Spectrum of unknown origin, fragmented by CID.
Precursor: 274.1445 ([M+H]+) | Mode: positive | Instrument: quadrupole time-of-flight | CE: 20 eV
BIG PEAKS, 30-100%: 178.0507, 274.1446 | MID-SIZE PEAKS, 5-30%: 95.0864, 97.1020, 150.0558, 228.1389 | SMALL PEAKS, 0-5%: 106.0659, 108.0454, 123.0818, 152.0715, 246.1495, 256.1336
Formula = C16H19NO3
Name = 2-[4-(cyclohept-4-ene-1-amido)phenyl]acetic acid
Smiles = O=C(O)Cc1ccc(NC(=O)C2CCC=CCC2)cc1
